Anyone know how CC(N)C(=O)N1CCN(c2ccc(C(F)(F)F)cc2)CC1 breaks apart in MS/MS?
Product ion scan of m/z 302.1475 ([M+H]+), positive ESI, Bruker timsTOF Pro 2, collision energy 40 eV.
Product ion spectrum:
INTENSE [>30%]: m/z 188.069 [C9H9F3N+] 231.111 [C11H14F3N2+]
MODERATE [5-30%]: m/z 98.060 [C5H8NO+] 119.073 [C8H9N+] 168.063 211.105 229.095 [C11H12F3N2+]
FAINT [<5%]: m/z 70.065 [C4H8N+] 72.045 [C3H6NO+] 200.069 [C10H9F3N+] 206.110 239.102 262.136 [C14H17FN3O+] 282.140 [C14H18F2N3O+]
